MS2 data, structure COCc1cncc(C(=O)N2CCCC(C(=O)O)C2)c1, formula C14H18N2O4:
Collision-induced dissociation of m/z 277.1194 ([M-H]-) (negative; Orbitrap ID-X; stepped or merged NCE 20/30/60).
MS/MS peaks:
n	m/z	Int.	label
1	41.9981	2	CNO-
2	63.0235	10	C5H3-
3	90.0343	13	C6H4N-
4	94.0293	18	C5H4NO-
5	107.0371	4	C6H5NO-
6	122.0242	5	C6H4NO2-
7	165.0663	2	C8H9N2O2-
8	233.1289	100	C13H17N2O2-
9	277.1186	79	C14H17N2O4-
